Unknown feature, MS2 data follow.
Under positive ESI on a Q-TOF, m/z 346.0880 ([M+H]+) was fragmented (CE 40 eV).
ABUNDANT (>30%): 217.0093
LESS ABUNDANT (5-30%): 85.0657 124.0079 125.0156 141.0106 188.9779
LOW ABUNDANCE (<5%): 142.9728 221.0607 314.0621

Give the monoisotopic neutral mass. 345.0802. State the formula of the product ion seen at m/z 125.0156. C7H6Cl+. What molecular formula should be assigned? C15H20ClNO4S. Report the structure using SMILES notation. CCS(=O)(=O)c1cc(Cl)cc(CNC(=O)C2(OC)CCC2)c1.
